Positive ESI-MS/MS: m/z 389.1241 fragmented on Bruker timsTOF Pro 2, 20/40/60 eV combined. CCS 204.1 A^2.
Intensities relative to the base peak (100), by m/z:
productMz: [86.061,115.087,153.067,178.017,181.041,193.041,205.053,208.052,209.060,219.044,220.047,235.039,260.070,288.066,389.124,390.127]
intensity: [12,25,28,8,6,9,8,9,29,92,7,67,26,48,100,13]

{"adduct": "[M+H]+", "precursor_ion": "C16H18ClN8O2+", "formula": "C16H17ClN8O2", "groups": "amide, benzene ring, aryl chloride", "smiles": "Cc1nc(-c2ccc(NC(=O)c3cn(CC(=O)N(C)C)nn3)cc2Cl)n[nH]1"}
